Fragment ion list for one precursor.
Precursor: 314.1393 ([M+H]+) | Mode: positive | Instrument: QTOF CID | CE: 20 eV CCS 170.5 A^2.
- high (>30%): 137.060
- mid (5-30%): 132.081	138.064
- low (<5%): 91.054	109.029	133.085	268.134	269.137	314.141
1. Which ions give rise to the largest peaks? 268.134 C17H18NO2+, 137.060 C8H9O2+, 132.081 C9H10N+
2. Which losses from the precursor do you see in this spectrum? CH2O2 (formic acid (or H2O + CO)) to 268.134
3. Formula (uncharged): C18H19NO4
4. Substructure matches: carboxylic acid; amide; benzene ring; furan
5. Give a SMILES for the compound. C(CC)c1occc1C(=O)N1CCc2ccccc2C1C(=O)O
6. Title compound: 2-(2-propylfuran-3-carbonyl)-1,2,3,4-tetrahydroisoquinoline-1-carboxylic acid
